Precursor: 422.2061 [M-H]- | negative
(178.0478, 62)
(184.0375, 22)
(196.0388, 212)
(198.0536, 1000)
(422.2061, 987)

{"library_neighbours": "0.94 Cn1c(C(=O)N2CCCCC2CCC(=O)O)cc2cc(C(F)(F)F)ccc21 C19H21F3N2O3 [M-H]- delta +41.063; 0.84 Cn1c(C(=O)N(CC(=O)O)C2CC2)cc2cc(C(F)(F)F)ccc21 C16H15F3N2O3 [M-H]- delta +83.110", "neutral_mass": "423.2134", "candidate_formulas": "C22H28F3N3O2 (0.0 ppm), C20H39ClNO2PS (+1.4 ppm), C14H27F2N9O4 (-4.8 ppm), C19H37NO5S2 (+4.9 ppm), C22H31F2N3OS (-5.2 ppm); 92 CHNOPSFCl formulas within 10 ppm", "formula": "C22H28F3N3O2", "fragments": "198.0536 C10H7F3N-, 196.0388 C10H5F3N-, 178.0478 C10H6F2N-", "smiles": "CCC(CC)C(=O)N1CCC(NC(=O)c2cc3cc(C(F)(F)F)ccc3n2C)CC1", "instrument": "Bruker timsTOF Pro 2", "collision_energy": "20/40/60 eV combined", "ccs": "218.2"}
